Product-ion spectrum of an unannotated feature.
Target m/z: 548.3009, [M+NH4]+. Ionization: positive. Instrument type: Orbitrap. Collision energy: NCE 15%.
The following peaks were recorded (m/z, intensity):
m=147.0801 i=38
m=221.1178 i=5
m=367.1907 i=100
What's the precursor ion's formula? C33H42NO6+
What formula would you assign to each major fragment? 367.1907 C23H27O4+, 221.1178 C13H17O3+, 147.0801 C10H11O+
Loss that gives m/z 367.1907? C10H15NO2
Determine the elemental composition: C33H38O6
What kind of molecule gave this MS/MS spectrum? Lipids and lipid-like molecules > Glycerolipids > Triradylcglycerols
Functional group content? ester, benzene ring
Structure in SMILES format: C(=O)(CCCc1ccccc1)OC(COC(=O)CCCc1ccccc1)COC(=O)CCCc1ccccc1
Identify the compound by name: Glycerol phenylbutyrate
